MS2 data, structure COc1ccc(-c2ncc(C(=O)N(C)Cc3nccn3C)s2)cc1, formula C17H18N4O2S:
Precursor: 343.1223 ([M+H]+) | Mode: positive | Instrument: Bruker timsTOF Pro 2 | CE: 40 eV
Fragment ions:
strong (>30%): 95.060 190.033
medium (5-30%): 133.052 218.028
weak (<5%): 192.030
